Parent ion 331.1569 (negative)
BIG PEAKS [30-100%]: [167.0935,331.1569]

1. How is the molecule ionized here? [M-H]-
2. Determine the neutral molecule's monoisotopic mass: 332.1649
3. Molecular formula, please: C17H21FN4O2
4. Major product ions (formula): 167.0935 C7H11N4O-
5. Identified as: 5-{1-[3-(4-fluorophenyl)butanoyl]piperidin-3-yl}-2,3-dihydro-1H-1,2,4-triazol-3-one
6. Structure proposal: O=C(CC(C)c1ccc(F)cc1)N1CCCC(c2nc(=O)[nH][nH]2)C1
7. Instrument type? Bruker timsTOF Pro 2
8. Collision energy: stepped 20/40/60 eV
9. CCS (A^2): 188.7
